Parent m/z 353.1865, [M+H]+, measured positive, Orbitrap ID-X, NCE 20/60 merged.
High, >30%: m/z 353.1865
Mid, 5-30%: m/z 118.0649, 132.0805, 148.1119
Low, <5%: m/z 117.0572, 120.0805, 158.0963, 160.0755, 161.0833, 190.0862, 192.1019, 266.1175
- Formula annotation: C21H24N2O3
- Inferred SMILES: COc1cc2c(cc1OC)N1C(=O)CC34C=CCN5CCC2C(CC3)C514
